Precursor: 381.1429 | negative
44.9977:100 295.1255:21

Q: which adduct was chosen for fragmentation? [M+HCOO]-. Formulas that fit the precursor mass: C18H19F3N2O (-0.7 ppm), C21H18F2N2 (+2.7 ppm), C14H21N6O2P (-4.9 ppm); 23 CHNOPSFCl formulas within 5 ppm. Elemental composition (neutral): C18H19F3N2O. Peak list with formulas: 295.1255 C18H16FN2O-. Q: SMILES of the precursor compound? NC(CNC(=O)CC(c1ccccc1)C(F)(F)F)c1ccccc1. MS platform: Orbitrap ID-X. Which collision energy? 15% (normalized).
